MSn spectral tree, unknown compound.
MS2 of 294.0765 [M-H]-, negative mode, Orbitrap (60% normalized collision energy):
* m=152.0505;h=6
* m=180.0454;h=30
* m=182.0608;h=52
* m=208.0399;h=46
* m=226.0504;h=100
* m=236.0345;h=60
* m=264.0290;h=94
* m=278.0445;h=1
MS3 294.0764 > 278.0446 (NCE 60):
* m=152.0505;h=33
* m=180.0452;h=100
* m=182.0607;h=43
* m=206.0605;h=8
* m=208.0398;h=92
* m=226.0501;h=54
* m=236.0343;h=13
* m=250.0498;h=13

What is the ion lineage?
C17H12NO4- -(CH4)-> C16H8NO4-
Q: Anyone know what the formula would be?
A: C17H13NO4
Q: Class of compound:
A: Aristolactams
Q: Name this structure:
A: Piperolactam D
Q: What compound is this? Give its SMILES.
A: O=C1Nc2cc3ccccc3c3c(O)c(OC)c(OC)c1c23
Q: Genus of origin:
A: Piper
